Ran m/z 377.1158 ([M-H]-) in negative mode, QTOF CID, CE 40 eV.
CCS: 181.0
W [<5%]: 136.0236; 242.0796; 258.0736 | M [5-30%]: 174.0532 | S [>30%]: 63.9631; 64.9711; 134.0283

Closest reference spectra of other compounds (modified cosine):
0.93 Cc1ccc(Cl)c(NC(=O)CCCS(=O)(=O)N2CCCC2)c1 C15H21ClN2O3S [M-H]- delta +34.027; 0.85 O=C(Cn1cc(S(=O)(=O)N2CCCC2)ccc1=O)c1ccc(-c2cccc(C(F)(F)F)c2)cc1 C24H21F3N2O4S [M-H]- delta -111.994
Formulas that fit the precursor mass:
C16H21F3N2O3S (+1.5 ppm), C13H20ClF5N4O (-4.0 ppm), C21H18N2O5 (+4.0 ppm), C13H21Cl2FN8 (-5.2 ppm), C13H25F3N2O3S2 (-7.4 ppm); 139 CHNOPSFCl formulas within 10 ppm
Molecular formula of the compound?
C16H21F3N2O3S
Identity:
N-[3-methyl-5-(trifluoromethyl)phenyl]-4-(pyrrolidine-1-sulfonyl)butanamide
Structure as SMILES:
O=S(=O)(CCCC(=O)Nc1cc(C)cc(C(F)(F)F)c1)N1CCCC1
